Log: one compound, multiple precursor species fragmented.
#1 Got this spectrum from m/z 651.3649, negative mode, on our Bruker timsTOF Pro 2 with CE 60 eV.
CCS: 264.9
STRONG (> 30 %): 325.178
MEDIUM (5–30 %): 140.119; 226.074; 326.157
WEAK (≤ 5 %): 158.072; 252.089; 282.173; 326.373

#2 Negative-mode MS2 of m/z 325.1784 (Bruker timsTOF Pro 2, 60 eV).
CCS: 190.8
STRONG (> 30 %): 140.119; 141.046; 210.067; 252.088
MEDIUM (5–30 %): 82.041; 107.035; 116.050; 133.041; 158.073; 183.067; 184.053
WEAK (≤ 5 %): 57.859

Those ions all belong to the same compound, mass 326.1861 from 651.3649 as [2M-H]-; 326.1857 from 325.1784 as [M-H]-.
{"formula": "C17H22N6O", "fragments": "from the [2M-H]- precursor, 325.178 C17H21N6O-; 252.089 C13H10N5O-; 226.074 C11H8N5O-", "smiles": "C(N)C(CC(C)C)Nc1nc2c(cnn2-c2ccccc2)c(=O)[nH]1"}
